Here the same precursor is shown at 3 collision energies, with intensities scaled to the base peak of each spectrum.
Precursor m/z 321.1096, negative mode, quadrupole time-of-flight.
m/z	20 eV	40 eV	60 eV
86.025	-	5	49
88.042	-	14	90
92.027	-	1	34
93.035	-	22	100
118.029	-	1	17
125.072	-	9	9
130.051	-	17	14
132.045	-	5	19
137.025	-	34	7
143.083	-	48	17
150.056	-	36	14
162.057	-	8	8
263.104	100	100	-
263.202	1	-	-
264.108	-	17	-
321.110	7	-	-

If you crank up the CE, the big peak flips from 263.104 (C13H15N2O4-) to 93.035 (C6H5O-).
adduct	[M-H]-
fragments	263.104 C13H15N2O4-, 150.056 C8H8NO2-, 143.083 C6H11N2O2-, 132.045 C8H6NO-, 118.029 C7H4NO-, 93.035 C6H5O-, 92.027 C6H4O-, 88.042 C3H6NO2-
formula	C15H18N2O6
smiles	CNC(=O)C1CN(C(=O)c2ccc(OCC(=O)O)cc2)CCO1
name	2-{4-[2-(methylcarbamoyl)morpholine-4-carbonyl]phenoxy}acetic acid
